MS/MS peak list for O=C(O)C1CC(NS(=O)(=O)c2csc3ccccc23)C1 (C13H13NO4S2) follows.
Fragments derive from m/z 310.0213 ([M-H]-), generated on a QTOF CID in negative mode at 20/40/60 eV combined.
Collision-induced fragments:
[77.9660,3]
[133.0122,100]
[196.9740,39]
[202.0694,3]
[211.9848,15]
[266.0316,9]
[310.0222,8]
CCS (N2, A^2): 167.8
